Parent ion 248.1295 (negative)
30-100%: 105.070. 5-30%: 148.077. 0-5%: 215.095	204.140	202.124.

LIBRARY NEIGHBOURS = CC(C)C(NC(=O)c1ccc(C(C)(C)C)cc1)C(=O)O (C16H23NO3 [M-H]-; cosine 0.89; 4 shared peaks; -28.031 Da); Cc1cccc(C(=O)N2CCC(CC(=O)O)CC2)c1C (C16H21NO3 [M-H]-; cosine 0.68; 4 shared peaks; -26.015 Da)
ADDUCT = [M-H]-
NEUTRAL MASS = 249.1365
FORMULA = C14H19NO3
RDBE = 6
GROUPS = carboxylic acid; amide; benzene ring
SMILES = Cc1cccc(C)c1C(=O)NCC(C)CC(=O)O
NAME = 4-[(2,6-dimethylphenyl)formamido]-3-methylbutanoic acid
INSTRUMENT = Bruker timsTOF Pro 2
COLLISION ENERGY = 40 eV
CCS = 162.8
